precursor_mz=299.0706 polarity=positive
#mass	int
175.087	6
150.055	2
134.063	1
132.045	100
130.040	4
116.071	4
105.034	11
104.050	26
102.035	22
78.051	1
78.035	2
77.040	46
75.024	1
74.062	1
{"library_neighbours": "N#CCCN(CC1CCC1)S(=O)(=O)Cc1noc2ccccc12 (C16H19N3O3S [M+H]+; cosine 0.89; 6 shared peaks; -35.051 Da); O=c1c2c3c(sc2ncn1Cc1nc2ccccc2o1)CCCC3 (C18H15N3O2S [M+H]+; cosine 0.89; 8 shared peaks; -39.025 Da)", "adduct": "[M+H]+", "formula": "C12H14N2O5S", "fragments": "132.045 C8H6NO+; 104.050 C7H6N+; 102.035 C7H4N+; 77.040 C6H5+", "diagnostic_ions": "77.040 = phenyl", "smiles": "S(=O)(=O)(Cc1noc2ccccc12)N(C)CCC(=O)O", "name": "3-[N-methyl(1,2-benzoxazol-3-yl)methanesulfonamido]propanoic acid", "instrument": "Bruker timsTOF Pro 2", "collision_energy": "40 eV", "ccs": "158.9"}
